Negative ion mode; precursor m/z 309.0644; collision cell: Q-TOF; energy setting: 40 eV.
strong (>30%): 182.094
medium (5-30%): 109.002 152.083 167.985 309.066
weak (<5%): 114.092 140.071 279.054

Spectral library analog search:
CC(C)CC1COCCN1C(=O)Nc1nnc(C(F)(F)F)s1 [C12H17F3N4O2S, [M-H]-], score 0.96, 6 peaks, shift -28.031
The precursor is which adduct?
[M-H]-
Candidate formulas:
C10H13F3N4O2S (+1.8 ppm), C11H16ClFN2O5 (-4.8 ppm), C11H15FO9 (+5.4 ppm), C11H14F3N2O3P (+7.3 ppm), C10H19ClN4OS2 (+9.0 ppm); 68 CHNOPSFCl formulas within 10 ppm
Formula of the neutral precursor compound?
C10H13F3N4O2S
Interpret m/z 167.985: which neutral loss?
C7H11NO2
Output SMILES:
CCC1COCCN1C(=O)Nc1nnc(C(F)(F)F)s1
